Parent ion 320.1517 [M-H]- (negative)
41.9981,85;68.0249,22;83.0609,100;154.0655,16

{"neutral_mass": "321.1590", "candidate_formulas": "C18H19N5O (+0.1 ppm), C10H21ClFN9 (-0.8 ppm), C13H19F4N5 (+4.1 ppm); 13 CHNOPSFCl formulas within 5 ppm", "formula": "C18H19N5O", "precursor_ion": "C18H18N5O-", "groups": "amide, benzene ring, pyridine", "smiles": "CC(C)n1ncnc1CNC(=O)c1cncc(-c2ccccc2)c1", "name": "5-phenyl-N-{[1-(propan-2-yl)-1H-1,2,4-triazol-5-yl]methyl}pyridine-3-carboxamide", "instrument": "Orbitrap ID-X", "collision_energy": "NCE 60"}
